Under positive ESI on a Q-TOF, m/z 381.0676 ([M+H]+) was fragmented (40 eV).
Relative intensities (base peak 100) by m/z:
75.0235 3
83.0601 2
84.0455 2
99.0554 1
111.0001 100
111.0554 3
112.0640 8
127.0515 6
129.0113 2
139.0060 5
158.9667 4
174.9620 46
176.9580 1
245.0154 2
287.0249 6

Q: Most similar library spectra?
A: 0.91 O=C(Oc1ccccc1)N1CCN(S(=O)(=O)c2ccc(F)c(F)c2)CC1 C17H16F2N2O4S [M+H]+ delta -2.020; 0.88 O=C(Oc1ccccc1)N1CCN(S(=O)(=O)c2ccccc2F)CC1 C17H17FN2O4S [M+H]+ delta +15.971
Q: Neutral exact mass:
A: 380.0598
Q: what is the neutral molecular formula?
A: C17H17ClN2O4S
Q: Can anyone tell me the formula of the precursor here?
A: C17H18ClN2O4S+
Q: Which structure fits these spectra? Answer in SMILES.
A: O=C(Oc1ccccc1)N1CCN(S(=O)(=O)c2cccc(Cl)c2)CC1
